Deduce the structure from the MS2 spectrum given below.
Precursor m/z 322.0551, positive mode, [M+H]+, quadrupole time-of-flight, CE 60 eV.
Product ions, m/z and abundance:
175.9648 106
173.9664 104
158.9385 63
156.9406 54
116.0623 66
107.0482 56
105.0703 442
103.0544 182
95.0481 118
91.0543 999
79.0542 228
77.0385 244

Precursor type [M+H]+; M(neutral) = 322.0551 - 1.0073 = 321.0478 Da.
Elemental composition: C14H16BrN3O, +0.5 ppm, RDBE 8.
Product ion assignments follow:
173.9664 C4H5BrN3+, loss of C10H12O
156.9406 C4H2BrN2+, loss of C10H15NO
116.0623 C9H8+, loss of C5H9BrN3O
105.0703 C8H9+, loss of C6H8BrN3O
103.0544 C8H7+, loss of C6H10BrN3O
91.0543 C7H7+, loss of C7H10BrN3O; benzyl/tropylium
79.0542 C6H7+, loss of C8H10BrN3O
77.0385 C6H5+, loss of C8H12BrN3O; phenyl
Substructures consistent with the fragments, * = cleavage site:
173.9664 *Nc1ncc(Br)cn1
156.9406 *c1ncc(Br)cn1
116.0623 *C(*)C(C)c1ccccc1
105.0703 *C(C)c1ccccc1
Structure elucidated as n1cc(Br)cnc1NC(CO)C(C)c1ccccc1; its formula is C14H16BrN3O.
